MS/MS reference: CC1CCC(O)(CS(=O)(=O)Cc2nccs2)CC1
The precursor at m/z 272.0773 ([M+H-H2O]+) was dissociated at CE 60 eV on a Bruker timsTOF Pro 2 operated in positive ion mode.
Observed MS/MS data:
{"mz_values": [99.014, 98.007, 79.054, 67.055, 81.069, 91.055, 77.040, 65.038],
 "intensity_values": [100, 13, 12, 9, 6, 6, 3, 2],
 "label": ["C4H5NS+", "C4H4NS+", "C6H7+", "C5H7+", "C6H9+", "C7H7+", "C6H5+", "C5H5+"]}
CCS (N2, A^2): 162.8
